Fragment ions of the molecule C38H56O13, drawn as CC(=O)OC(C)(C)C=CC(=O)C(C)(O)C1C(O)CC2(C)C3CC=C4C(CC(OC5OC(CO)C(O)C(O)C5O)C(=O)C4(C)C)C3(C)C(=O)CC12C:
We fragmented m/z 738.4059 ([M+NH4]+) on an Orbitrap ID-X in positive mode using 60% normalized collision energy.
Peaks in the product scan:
67.054,999
95.049,801
97.065,435
105.070,573
111.080,459
119.085,503
145.101,487
159.117,460
